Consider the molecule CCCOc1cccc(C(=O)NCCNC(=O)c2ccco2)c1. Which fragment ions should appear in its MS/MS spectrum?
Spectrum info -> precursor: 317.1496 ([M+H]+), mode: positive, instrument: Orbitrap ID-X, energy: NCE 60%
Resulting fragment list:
65.0382 15
79.0538 5
91.0538 5
93.0331 8
95.0123 17
111.0436 33
121.0280 100
121.0390 16
137.0705 13
138.0546 10
153.0905 23
163.0749 71
